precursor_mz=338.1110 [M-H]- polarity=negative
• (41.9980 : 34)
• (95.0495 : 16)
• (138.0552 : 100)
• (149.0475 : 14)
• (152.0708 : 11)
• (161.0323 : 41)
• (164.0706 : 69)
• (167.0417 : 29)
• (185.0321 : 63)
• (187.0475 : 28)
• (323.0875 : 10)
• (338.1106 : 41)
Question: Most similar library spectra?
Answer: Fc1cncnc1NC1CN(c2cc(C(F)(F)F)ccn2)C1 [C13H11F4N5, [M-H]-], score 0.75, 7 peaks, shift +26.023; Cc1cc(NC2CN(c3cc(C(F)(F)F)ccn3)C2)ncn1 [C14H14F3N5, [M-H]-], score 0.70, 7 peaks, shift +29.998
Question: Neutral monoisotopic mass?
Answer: 339.1195
Question: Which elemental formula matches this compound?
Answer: C16H16F3N3O2
Question: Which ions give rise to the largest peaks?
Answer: 187.0475 C8H6F3N2-; 185.0321 C8H4F3N2-; 167.0417 C8H5F2N2-; 164.0706 C9H10NO2-; 161.0323 C6H4F3N2-; 138.0552 C7H8NO2-; 95.0495 C6H7O-; 41.9980 CNO-
Question: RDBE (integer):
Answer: 9
Question: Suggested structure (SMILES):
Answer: Cc1cc(C(=O)NC2CN(c3cc(C(F)(F)F)ccn3)C2)c(C)o1
Question: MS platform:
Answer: Orbitrap ID-X
Question: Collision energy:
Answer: NCE 30
